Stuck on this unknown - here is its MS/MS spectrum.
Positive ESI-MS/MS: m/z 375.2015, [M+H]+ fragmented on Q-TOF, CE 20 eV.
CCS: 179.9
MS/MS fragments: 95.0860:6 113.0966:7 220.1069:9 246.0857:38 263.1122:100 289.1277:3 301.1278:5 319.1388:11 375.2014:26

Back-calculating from [M+H]+, 375.2015 - 1.0073 yields a neutral mass of 374.1942 Da.
At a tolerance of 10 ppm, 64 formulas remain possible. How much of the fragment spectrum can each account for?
C19H26N4O4 -3.2 ppm, 100%
C17H25F3N4O2 +3.4 ppm, 100%
C15H22N10O2 +4.0 ppm, 100%
No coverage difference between C17H25F3N4O2 and C19H26N4O4 was observed; formula = C17H25F3N4O2 (+3.4 ppm, RDBE 6).
Here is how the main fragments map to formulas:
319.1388 C13H18F3N4O2+, loss of C4H8
301.1278 C13H16F3N4O+, loss of C4H10O
263.1122 C10H14F3N4O+, loss of C7H12O
246.0857 C10H11F3N3O+, loss of C7H15NO
113.0966 C7H13O+, loss of C10H13F3N4O
95.0860 C7H11+, loss of C10H15F3N4O2
Putative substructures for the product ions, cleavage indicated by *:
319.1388 *OCCC(*)NC(=O)N1CCC(n2ccc(C(F)(F)F)n2)CC1
263.1122 *NC(=O)N1CCC(n2ccc(C(F)(F)F)n2)CC1
246.0857 *C(=O)N1CCC(n2ccc(C(F)(F)F)n2)CC1
113.0966 *C1CCOC(C)(C)C1
Compound: CC1(C)CC(NC(=O)N2CCC(n3ccc(C(F)(F)F)n3)CC2)CCO1; Formula: C17H25F3N4O2
